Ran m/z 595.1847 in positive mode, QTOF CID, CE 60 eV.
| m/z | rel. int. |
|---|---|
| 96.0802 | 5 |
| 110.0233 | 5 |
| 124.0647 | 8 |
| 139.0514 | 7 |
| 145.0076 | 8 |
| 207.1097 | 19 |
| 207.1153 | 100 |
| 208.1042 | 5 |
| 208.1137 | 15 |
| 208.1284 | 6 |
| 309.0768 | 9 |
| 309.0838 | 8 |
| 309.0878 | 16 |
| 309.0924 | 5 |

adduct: [2M+Na]+
formula: C12H18N2O4S
fragments: 309.0878 C12H18N2NaO4S+; 124.0647 C6H8N2O+; 110.0233 C5H4NO2+
smiles: O=S(C)(=O)CC(C)N(C(=O)c1cc(C)no1)C1CC1
